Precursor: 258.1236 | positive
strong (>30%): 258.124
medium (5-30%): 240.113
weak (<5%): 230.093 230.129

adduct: [M+H]+
candidate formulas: C14H15N3O2 (-0.4 ppm), C7H15N9S (-3.1 ppm), C8H21Cl2N5 (-4.2 ppm); 9 CHNOPSFCl formulas within 5 ppm
formula: C14H15N3O2
fragments: 240.113 C14H14N3O+; 230.093 C12H12N3O2+
neutral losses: H2O (water) to 240.113; C2H4 (ethylene) to 230.093
smiles: Cn1nc(C2CC2)c2c(C(=O)O)cc(C3CC3)nc21
instrument: Orbitrap ID-X
collision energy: 20% (normalized)
